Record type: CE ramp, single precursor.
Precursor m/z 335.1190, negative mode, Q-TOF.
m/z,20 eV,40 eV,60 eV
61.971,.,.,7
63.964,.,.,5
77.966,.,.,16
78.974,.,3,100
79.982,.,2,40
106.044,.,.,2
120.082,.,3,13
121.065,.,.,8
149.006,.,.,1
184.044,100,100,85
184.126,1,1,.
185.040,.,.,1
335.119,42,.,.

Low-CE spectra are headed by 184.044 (C8H10NO2S-); high-CE spectra are headed by 78.974 (HNO2S-).
- PRECURSOR_TYPE: [M-H]-
- Assigned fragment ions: 184.044 C8H10NO2S-, 79.982 H2NO2S-, 78.974 HNO2S-, 77.966 NO2S-
- Which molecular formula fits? C15H20N4O3S
- Structure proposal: CCc1ccccc1S(=O)(=O)NCc1nnc(C2CCOC2)[nH]1
